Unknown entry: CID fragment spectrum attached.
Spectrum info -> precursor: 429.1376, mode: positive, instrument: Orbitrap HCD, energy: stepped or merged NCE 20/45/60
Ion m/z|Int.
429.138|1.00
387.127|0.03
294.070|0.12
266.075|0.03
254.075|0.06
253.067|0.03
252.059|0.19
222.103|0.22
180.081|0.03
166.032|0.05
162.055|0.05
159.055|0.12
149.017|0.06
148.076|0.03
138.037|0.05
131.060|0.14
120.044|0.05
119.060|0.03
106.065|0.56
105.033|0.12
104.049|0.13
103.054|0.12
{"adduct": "[M+H]+", "formula": "C24H20N4O2S", "groups": "amide, ketone, thioether, benzene ring", "smiles": "CC(=O)Nc1ccc(C(=O)CSc2nnc(-c3ccccc3)n2-c2ccccc2)cc1"}
